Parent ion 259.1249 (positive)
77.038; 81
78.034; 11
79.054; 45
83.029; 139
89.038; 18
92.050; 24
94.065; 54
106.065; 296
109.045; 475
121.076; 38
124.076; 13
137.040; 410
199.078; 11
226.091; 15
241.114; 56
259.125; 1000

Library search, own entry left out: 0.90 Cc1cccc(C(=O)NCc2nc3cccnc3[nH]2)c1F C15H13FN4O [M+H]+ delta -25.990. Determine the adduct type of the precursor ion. [M+H]+. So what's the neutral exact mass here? 258.1168. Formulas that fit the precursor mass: C12H16F2N2O2 (-1.4 ppm), C15H15FN2O (+3.0 ppm), C10H15F5N2 (+8.1 ppm), C11H21ClF2O2 (-8.5 ppm), C8H12F2N8 (+9.0 ppm); 15 CHNOPSFCl formulas within 10 ppm. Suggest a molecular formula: C15H15FN2O. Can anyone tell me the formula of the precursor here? C15H16FN2O+. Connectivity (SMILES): Cc1ccc(CNC(=O)c2ccc(C)c(F)c2)cn1. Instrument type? Bruker timsTOF Pro 2. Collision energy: 20/40/60 eV combined. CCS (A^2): 165.1.
